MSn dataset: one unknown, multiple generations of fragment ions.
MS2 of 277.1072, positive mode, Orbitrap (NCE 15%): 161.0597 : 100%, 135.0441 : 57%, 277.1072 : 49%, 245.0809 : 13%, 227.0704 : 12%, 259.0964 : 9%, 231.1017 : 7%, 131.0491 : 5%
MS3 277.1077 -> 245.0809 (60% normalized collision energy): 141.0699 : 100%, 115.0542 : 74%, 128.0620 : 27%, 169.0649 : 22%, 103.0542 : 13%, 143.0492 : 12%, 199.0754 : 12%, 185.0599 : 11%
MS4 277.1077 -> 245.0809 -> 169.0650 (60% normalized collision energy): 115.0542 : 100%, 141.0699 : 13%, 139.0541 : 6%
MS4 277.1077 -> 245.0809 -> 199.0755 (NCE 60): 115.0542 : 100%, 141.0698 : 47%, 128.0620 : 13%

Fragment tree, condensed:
C15H17O5+ -(CH4O)-> C14H13O4+ -(C2H4O3)-> C12H9O+
C15H17O5+ -(CH4O)-> C14H13O4+ -(CH2O2)-> C13H11O2+
Which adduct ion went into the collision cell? [M+H]+. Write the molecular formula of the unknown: C15H16O5. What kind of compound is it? Phenylpropanoids and polyketides / Kavalactones. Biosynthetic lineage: Shikimates and Phenylpropanoids > Styrylpyrones > Kavalactones and derivatives. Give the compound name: Dihydromethysticin. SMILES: COC1=CC(=O)OC(CCc2ccc3c(c2)OCO3)C1. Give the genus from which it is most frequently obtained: Piper.
